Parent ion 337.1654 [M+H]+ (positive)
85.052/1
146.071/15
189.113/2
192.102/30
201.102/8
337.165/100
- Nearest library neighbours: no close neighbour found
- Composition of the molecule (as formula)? C19H20N4O2
- Precursor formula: C19H21N4O2+
- How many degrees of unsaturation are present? 12
- Moieties: amide, benzene ring, pyridine, pyrazole
- Structure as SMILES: C(Cn1ccc(-c2ccccn2)n1)NC(=O)COc1ccccc1C
- Instrument: Orbitrap ID-X
- CE: NCE 20%
